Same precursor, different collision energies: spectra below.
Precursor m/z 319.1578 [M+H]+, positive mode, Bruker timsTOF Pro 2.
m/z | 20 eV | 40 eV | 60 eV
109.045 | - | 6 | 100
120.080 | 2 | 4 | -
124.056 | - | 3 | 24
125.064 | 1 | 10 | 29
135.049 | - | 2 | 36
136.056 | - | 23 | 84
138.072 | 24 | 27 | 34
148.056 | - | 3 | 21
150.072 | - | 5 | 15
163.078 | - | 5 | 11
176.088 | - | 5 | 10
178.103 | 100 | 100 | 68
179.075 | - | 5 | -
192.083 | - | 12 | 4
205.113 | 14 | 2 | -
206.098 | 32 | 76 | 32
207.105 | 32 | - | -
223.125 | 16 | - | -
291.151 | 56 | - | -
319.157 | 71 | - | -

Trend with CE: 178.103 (C11H13FN+) dominant early, 109.045 (C7H6F+) dominant late.
{"fragments": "206.098 C12H13FNO+, 192.083 C11H11FNO+, 178.103 C11H13FN+, 150.072 C9H9FN+, 148.056 C9H7FN+, 138.072 C8H9FN+, 136.056 C8H7FN+, 135.049 C8H6FN+", "formula": "C16H19FN4O2", "smiles": "C1CC(n2cc(CCO)nn2)C(=O)N(c2ccc(F)cc2C)C1", "name": "1-(4-fluoro-2-methylphenyl)-3-[4-(2-hydroxyethyl)-1H-1,2,3-triazol-1-yl]piperidin-2-one"}
